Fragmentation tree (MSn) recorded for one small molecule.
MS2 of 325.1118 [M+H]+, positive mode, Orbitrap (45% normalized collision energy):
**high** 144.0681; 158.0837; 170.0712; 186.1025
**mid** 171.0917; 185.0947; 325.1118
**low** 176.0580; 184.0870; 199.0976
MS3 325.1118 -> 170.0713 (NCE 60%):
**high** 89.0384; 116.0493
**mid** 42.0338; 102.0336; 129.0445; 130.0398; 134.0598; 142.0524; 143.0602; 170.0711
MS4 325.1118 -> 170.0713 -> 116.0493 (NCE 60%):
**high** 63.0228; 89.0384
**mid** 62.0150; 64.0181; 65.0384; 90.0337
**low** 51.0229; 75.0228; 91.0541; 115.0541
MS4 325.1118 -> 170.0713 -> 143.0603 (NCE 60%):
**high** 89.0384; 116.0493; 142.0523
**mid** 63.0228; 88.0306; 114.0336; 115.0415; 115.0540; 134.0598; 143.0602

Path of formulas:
C17H17N4OS+ -(C7H9NOS)-> C10H8N3+ -(C2H2N2)-> C8H6N+
C17H17N4OS+ -(C7H9NOS)-> C10H8N3+ -(CHN)-> C9H7N2+
formula	C17H16N4OS
smiles	CC(=NNC(=O)Cc1cccs1)c1ccc(-n2ccnc2)cc1
